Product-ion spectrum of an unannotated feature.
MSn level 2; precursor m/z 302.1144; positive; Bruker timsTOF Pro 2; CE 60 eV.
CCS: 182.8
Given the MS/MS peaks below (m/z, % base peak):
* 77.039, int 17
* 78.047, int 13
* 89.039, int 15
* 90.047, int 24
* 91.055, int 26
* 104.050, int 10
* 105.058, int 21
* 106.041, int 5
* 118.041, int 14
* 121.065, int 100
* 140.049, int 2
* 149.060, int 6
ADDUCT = [M+H]+
FORMULA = C15H15N3O4
RDBE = 10
SMILES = COC(=O)c1ccc(CNC(=O)c2ccc(=O)n(C)n2)cc1
